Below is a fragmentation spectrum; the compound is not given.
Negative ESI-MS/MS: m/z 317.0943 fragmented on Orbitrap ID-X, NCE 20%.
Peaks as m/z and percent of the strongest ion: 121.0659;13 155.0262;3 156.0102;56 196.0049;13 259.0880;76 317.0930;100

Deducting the [M-H]- adduct from the precursor gives 317.0943 + 1.0073 = 318.1016 Da.
36 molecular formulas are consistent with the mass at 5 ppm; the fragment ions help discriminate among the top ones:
C16H15FN2O4 0.0 ppm, 100%
C12H20ClN4O2P +1.1 ppm, 100%
C11H16ClFN6O2 +2.7 ppm, 100%
C10H16FN6O3P +3.2 ppm, 100%
C9H12F2N8O3 +4.8 ppm, 92%
Result: C16H15FN2O4 (0.0 ppm, RDBE 10). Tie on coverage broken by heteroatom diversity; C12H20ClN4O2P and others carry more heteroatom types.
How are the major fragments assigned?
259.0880 C14H12FN2O2-, loss of C2H2O2
196.0049 C8H3FNO4-, loss of C8H11N
121.0659 C8H9O-, loss of C8H5FN2O3
Substructures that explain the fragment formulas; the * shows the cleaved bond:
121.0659 *Oc1ccc(CC)cc1
Verdict: CCc1ccc(OCC(=O)Nc2ccc(F)c([N+](=O)[O-])c2)cc1 (formula C16H15FN2O4).
